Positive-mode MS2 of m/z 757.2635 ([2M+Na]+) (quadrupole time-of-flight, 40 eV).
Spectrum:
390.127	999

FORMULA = C17H22FN3O3S
SMILES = Cc1cnn(-c2ccc(S(=O)(=O)NC3CCOC(C)(C)C3)cc2F)c1
